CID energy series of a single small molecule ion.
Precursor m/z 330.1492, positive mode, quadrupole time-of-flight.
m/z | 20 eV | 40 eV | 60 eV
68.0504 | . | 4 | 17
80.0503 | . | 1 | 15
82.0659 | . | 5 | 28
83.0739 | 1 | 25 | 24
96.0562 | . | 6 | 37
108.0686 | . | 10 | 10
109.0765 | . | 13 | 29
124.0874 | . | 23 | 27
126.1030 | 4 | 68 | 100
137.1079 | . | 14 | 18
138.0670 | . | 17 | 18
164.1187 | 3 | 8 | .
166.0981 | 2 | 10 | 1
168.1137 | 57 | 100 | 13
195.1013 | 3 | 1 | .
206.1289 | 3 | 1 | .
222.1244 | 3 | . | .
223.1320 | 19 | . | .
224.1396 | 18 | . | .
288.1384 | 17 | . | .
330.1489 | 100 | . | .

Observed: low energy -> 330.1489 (C14H24N3O4S+) base peak; high energy -> 126.1030 (C6H12N3+) base peak.
Determine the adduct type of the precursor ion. [M+H]+. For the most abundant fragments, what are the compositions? 288.1384 C12H22N3O3S+, 224.1396 C11H18N3O2+, 168.1137 C8H14N3O+, 138.0670 C6H8N3O+, 137.1079 C8H13N2+, 126.1030 C6H12N3+, 124.0874 C6H10N3+, 109.0765 C6H9N2+. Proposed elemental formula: C14H23N3O4S. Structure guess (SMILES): Cc1nc(C2CCCN(C(=O)C(C)S(=O)(=O)C(C)C)C2)no1.
